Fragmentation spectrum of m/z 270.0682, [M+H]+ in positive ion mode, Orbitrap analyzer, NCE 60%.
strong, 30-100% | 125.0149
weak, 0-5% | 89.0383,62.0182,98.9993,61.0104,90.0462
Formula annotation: C16H12ClNO
Substructures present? aldehyde; benzene ring; indole; aryl chloride
Identify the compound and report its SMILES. O=Cc1cn(Cc2ccc(Cl)cc2)c2ccccc12
Compound: Oncrasin-1
